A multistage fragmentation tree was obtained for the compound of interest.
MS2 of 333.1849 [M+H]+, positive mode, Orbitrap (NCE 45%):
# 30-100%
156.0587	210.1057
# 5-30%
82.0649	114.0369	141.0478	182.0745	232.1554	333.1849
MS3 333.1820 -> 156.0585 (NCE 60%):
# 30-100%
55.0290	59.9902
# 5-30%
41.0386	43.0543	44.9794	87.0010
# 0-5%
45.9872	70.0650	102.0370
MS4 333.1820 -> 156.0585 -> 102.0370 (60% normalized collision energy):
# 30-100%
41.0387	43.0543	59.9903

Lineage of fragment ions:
C16H25N6S+ -(C10H15N3)-> C6H10N3S+ -(C2H2N2)-> C4H8NS+
{"formula": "C16H24N6S", "smiles": "Cc1cnc(N(C)C2CCCN(c3nc(C(C)C)ns3)C2)nc1"}
